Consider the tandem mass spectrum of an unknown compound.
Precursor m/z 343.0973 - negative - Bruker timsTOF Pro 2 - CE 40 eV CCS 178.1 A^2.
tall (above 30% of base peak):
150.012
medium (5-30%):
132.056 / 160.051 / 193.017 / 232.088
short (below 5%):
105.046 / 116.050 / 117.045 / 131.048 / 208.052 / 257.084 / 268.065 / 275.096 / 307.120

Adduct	[M-H]-
Formula	C17H17ClN4O2
Smiles	[nH]1c(C(=O)N2CC(OC)CC2c2ncc[nH]2)c(Cl)c2ccccc12
